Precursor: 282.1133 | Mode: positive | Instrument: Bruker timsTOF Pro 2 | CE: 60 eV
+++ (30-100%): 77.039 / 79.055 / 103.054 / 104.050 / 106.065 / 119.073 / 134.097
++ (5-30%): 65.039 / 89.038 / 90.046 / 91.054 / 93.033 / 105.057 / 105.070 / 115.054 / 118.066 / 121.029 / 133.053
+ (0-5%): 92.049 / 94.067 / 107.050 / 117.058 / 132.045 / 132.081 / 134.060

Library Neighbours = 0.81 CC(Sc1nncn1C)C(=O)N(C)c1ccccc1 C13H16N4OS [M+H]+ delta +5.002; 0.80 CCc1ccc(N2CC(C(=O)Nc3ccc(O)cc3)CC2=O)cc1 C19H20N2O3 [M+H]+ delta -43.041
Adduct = [M+H-NH3]+
Formula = C17H18N2O3
Diagnostic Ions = 91.054 = benzyl/tropylium, 77.039 = phenyl
Groups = amide, benzene ring
Smiles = CCc1cccc(NC(=O)COc2ccccc2C(N)=O)c1
Name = 2-{[(3-ethylphenyl)carbamoyl]methoxy}benzamide
